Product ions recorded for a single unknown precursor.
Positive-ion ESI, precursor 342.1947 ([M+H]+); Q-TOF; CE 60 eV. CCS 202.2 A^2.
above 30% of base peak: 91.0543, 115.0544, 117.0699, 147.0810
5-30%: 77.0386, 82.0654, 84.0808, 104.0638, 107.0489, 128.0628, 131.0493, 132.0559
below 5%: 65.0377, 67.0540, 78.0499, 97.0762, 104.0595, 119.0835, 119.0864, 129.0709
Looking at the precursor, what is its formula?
C18H24N5O2+
Top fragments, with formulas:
147.0810 C10H11O+, 132.0559 C7H6N3+, 131.0493 C9H7O+, 117.0699 C9H9+, 115.0544 C9H7+, 107.0489 C7H7O+, 91.0543 C7H7+, 84.0808 C5H10N+
State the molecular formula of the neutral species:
C18H23N5O2
Substructures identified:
amide; methoxy; secondary amine; benzene ring; piperidine
Translate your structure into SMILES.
C1CNCCC1n1cc(C(=O)NC2CCc3c(OC)cccc32)nn1
Identify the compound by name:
N-(4-methoxy-2,3-dihydro-1H-inden-1-yl)-1-(piperidin-4-yl)-1H-1,2,3-triazole-4-carboxamide
